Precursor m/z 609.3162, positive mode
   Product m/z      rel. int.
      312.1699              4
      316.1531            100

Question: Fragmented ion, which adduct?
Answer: [2M+Na]+
Question: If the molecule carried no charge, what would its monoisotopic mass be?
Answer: 293.1627
Question: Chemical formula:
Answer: C16H23NO4
Question: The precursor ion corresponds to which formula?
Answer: C32H46N2NaO8+
Question: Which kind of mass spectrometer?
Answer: Bruker timsTOF Pro 2
Question: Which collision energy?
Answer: 40 eV
Question: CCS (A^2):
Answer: 251.5
